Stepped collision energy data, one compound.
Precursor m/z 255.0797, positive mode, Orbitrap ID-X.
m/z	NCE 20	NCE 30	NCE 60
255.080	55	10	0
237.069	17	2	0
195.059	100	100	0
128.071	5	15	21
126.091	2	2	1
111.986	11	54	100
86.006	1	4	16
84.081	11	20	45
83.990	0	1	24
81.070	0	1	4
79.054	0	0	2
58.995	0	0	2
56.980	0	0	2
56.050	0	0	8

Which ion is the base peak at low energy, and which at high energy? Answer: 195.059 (C9H11N2OS+) and 111.986 (C4H2NOS+), respectively.
- So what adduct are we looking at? [M+H]+
- Main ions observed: 237.069 C11H13N2O2S+, 195.059 C9H11N2OS+, 128.071 C6H10NO2+, 111.986 C4H2NOS+, 86.006 C3H4NS+, 84.081 C5H10N+, 83.990 C3H2NS+
- What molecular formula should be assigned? C11H14N2O3S
- Assigned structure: O=C(O)CC1CCCCN1C(=O)c1cncs1
